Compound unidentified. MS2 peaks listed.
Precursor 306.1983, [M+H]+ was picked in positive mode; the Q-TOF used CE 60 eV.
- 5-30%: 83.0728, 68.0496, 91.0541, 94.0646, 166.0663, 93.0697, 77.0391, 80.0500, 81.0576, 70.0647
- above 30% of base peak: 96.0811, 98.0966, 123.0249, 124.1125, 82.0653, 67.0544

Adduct [M+H]+ -> M = 306.1983 - 1.0073 = 305.1910 Da
Mass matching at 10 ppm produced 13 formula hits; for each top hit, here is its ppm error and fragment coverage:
C14H25F2N3O2 -1.5 ppm, 93%
C17H24FN3O +2.2 ppm, 100%
C17H27N3S -5.1 ppm, 98%
C20H23N3 +6.0 ppm, 100%
Explained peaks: C17H24FN3O ties C20H23N3. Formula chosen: C17H24FN3O (+2.2 ppm, RDBE 7).
Main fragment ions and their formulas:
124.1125 C8H14N+, loss of C9H11FN2O
123.0249 C7H4FO+, loss of C10H21N3
98.0966 C6H12N+, loss of C11H13FN2O
96.0811 C6H10N+, loss of C11H15FN2O
82.0653 C5H8N+, loss of C12H17FN2O
Bond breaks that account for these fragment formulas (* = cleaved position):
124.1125 *C1CC2CCC(C1)N2C
123.0249 *C(=O)c1ccccc1F
82.0653 *C1CCC(*)N1C
The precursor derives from 2-fluoro-N-[2-({8-methyl-8-azabicyclo[3.2.1]octan-3-yl}amino)ethyl]benzamide (C17H24FN3O), SMILES CN1C2CCC1CC(NCCNC(=O)c1ccccc1F)C2.
